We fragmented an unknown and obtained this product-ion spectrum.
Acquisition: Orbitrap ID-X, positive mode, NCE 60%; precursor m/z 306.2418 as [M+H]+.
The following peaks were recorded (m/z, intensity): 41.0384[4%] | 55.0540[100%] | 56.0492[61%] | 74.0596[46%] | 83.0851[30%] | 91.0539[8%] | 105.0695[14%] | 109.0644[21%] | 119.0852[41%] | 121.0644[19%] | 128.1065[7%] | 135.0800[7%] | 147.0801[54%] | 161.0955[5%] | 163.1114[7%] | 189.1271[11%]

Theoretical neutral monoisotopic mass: 305.2355. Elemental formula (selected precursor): C19H32NO2+. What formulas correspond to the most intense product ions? 147.0801 C10H11O+, 121.0644 C8H9O+, 119.0852 C9H11+, 109.0644 C7H9O+, 83.0851 C6H11+, 74.0596 C3H8NO+, 56.0492 C3H6N+, 55.0540 C4H7+. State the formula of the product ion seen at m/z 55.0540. C4H7+. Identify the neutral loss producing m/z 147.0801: C9H21NO. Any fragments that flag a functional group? 91.0539 = benzyl/tropylium. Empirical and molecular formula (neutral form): C19H31NO2. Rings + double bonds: 5. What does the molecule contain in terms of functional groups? alcohol, secondary amine, benzene ring. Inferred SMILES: Cc1ccc(C(C)C)c(OCC(O)CNC2CCCCC2)c1.
